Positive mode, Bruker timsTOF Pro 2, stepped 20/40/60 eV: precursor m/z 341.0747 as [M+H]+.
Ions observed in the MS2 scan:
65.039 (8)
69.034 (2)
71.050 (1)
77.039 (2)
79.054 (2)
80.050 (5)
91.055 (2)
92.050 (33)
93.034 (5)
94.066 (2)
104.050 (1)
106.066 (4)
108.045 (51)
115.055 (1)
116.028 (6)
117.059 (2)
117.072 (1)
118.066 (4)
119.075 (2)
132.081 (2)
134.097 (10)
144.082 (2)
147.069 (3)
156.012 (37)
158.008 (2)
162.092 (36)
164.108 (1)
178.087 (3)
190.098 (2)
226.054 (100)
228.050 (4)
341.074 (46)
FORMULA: C13H16N4O3S2
GROUPS: amide; aniline nitrogen; sulfonamide; benzene ring
NAME: 2-methyl-N-{4-[(5-methyl-1,3,4-thiadiazol-2-yl)sulfamoyl]phenyl}propanamide
SMILES: Cc1nnc(NS(=O)(=O)c2ccc(NC(=O)C(C)C)cc2)s1
